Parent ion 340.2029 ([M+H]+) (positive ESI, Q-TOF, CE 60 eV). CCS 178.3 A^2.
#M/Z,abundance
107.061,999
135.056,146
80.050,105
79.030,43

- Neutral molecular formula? C20H25N3O2
- Functional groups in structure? amide, benzene ring, morpholine, pyrimidine
- SMILES: c1cc(CCC(=O)N2CC(c3cc(C)ccc3C)OCC2C)ncn1
